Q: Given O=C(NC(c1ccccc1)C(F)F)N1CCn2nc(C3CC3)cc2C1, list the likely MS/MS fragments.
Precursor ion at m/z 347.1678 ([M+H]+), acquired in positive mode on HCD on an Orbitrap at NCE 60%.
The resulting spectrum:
121.0758  100 = C7H9N2+
56.0492  54 = C3H6N+
95.0489  48
91.0539  46 = C7H7+
135.0916  44 = C8H11N2+
164.1182  38 = C9H14N3+
109.0758  37 = C6H9N2+
139.0865  30
97.0758  13
81.0444  12 = C4H5N2+
107.0602  12 = C6H7N2+
141.0509  11 = C8H7F2+
105.0445  10 = C6H5N2+
77.0383  9 = C6H5+
44.0493  8 = C2H6N+
80.0492  6
125.0708  6
94.0649  5
136.0869  5 = C7H10N3+
162.1026  5 = C9H12N3+
